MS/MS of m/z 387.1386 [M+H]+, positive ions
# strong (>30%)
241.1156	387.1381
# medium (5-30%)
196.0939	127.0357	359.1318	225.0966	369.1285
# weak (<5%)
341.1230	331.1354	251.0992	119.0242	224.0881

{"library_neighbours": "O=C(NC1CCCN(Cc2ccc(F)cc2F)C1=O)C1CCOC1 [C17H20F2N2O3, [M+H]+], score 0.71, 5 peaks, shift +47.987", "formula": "C18H16F2N6O2", "fragments": "369.1285 C18H15F2N6O+; 251.0992 C13H13F2N2O+; 241.1156 C12H15F2N2O+; 196.0939 C11H12F2N+; 127.0357 C7H5F2+", "neutral_losses": "H2O (water) to 369.1285", "smiles": "O=C(NC1CCCN(Cc2ccc(F)cc2F)C1=O)c1ccc2[nH]nnc2n1", "instrument": "Bruker timsTOF Pro 2", "collision_energy": "20 eV", "ccs": "191.7"}
